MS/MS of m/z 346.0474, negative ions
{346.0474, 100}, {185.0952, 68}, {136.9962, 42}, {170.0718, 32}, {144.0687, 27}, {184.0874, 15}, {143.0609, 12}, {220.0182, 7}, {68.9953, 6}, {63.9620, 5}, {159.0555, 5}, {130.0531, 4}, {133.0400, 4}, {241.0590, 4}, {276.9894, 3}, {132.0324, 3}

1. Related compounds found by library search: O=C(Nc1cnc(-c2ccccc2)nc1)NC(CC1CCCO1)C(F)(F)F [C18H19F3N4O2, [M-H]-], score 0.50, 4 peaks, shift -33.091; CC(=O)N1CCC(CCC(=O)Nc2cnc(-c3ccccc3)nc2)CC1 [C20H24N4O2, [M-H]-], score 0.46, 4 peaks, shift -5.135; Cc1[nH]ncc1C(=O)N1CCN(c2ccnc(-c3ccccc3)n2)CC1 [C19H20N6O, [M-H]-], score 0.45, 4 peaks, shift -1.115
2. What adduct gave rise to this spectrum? [M-H]-
3. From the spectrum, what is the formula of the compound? C13H12F3N3O3S
4. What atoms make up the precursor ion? C13H11F3N3O3S-
5. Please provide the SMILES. CC1(NS(=O)(=O)c2ccc(-c3noc(C(F)(F)F)n3)cc2)CC1
6. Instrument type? Orbitrap ID-X
7. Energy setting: NCE 20
